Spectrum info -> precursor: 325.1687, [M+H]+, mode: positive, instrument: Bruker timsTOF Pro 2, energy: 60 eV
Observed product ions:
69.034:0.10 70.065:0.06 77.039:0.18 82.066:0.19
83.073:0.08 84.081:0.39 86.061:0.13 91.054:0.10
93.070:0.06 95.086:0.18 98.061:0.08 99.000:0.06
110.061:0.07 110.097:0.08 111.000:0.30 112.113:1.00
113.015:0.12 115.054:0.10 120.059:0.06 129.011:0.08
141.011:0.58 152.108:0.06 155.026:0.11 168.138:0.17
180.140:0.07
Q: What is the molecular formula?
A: C17H25ClN2O2
Q: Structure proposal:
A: CC(N)C1CCCN(C(=O)CCCOc2ccccc2Cl)C1
Q: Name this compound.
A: 1-[3-(1-aminoethyl)piperidin-1-yl]-4-(2-chlorophenoxy)butan-1-one
